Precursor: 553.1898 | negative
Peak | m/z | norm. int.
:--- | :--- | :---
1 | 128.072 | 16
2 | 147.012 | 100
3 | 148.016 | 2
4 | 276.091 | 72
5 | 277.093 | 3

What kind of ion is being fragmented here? [2M-H]-
Deduce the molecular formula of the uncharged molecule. C11H19NO5S
Fragmentation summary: 276.091 C11H18NO5S-, 147.012 C5H7O3S-, 128.072 C6H10NO2-
RDBE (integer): 3
SMILES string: CC(C)S(=O)(=O)CC(=O)NC1(C(=O)O)CCCC1
MS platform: Bruker timsTOF Pro 2
Which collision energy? 40 eV
CCS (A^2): 223.9
